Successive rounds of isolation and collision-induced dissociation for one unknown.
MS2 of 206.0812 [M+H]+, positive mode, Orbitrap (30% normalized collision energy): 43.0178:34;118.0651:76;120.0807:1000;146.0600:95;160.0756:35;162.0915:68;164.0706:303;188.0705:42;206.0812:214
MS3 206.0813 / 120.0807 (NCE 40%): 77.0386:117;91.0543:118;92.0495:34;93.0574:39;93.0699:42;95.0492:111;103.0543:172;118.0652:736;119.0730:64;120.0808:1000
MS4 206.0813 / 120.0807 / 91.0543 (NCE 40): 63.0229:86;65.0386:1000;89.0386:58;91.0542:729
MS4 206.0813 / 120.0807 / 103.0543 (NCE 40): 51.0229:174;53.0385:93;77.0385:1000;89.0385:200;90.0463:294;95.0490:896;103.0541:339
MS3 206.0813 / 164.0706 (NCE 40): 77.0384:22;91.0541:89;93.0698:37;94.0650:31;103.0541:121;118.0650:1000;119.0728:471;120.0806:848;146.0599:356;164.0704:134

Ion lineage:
C11H12NO3+, minus C3H2O3 gives C8H10N+, minus CH3N gives C7H7+
C11H12NO3+, minus C3H2O3 gives C8H10N+, minus H3N gives C8H7+
C11H12NO3+, minus C2H2O gives C9H10NO2+
Suggest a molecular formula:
C11H11NO3
Canonical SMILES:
CC(=O)N1CCc2cc(C(=O)O)ccc21
